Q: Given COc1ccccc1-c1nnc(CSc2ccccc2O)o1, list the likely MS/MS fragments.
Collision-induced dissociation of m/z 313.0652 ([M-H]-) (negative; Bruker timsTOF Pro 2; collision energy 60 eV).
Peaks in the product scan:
96.0044(17)
118.0307(5)
123.9995(100)
Collision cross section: 169.5
